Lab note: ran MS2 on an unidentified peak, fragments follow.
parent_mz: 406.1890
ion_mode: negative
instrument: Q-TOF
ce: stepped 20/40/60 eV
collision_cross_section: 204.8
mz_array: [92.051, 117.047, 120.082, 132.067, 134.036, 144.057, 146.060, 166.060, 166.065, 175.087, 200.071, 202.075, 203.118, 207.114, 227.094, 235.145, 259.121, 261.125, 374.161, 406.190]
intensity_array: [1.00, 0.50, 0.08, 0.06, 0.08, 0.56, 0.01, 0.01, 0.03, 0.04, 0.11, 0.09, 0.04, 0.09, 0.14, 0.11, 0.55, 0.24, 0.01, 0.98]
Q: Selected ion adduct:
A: [M-H]-
Q: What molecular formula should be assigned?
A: C22H25N5O3
Q: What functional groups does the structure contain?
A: amide, methoxy, benzene ring
Q: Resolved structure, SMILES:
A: N(CCOC)(CC(=O)Nc1cccc(C)c1C)C(=O)c1cnn(-c2ccccc2)n1
